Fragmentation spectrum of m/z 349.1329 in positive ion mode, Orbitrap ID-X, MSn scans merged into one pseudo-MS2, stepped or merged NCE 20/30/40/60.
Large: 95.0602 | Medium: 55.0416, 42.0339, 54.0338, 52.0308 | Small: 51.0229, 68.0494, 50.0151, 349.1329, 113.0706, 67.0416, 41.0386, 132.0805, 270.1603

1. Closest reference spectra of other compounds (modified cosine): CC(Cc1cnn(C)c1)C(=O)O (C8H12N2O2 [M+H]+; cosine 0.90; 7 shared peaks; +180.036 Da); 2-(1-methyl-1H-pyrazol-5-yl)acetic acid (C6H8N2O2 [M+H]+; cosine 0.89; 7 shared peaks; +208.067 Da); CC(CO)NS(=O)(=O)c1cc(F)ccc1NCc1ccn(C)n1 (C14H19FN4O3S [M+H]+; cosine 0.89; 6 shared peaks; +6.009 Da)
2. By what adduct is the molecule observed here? [M+H]+
3. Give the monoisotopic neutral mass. 348.1256
4. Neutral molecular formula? C16H20N4O3S
5. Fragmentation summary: 95.0602 C5H7N2+; 68.0494 C4H6N+; 55.0416 C3H5N+; 54.0338 C3H4N+; 52.0308 C4H4+; 51.0229 C4H3+; 50.0151 C4H2+; 42.0339 C2H4N+
6. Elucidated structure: Cn1ccc(CNS(=O)(=O)c2ccc3c(c2)C(C)(C)CC(=O)N3)n1
